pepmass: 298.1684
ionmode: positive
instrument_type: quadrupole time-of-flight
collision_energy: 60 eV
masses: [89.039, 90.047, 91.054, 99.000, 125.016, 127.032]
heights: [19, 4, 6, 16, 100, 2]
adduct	[M+H]+
formula	C15H24ClN3O
groups	methoxy; primary amine; tertiary amine; benzene ring; piperazine; aryl chloride
smiles	COc1ccc(Cl)cc1CN1CCN(CCCN)CC1
